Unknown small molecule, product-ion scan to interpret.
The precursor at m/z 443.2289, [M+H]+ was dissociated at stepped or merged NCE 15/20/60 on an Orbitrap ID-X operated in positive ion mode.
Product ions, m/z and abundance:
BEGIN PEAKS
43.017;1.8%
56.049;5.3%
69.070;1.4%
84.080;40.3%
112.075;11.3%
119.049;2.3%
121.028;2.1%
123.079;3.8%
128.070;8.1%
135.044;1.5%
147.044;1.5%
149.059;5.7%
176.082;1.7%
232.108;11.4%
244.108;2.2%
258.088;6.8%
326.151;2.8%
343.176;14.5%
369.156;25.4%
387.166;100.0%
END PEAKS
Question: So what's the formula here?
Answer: C23H30N4O5
Question: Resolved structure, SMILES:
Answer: CC(C)(C)OC(=O)N1CCCC(C(=O)Nc2cnn(CC3COc4ccccc4O3)c2)C1
